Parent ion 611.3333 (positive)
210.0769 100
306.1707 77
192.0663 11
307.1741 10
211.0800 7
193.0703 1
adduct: [2M+H]+
formula: C17H23NO4
precursor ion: C34H47N2O8+
fragments: 306.1707 C17H24NO4+, 210.0769 C10H12NO4+, 192.0663 C10H10NO3+
smiles: CC1CCCCC1OCC(=O)NCc1cccc(C(=O)O)c1
instrument: Bruker timsTOF Pro 2
collision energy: 20 eV
ccs: 248.8
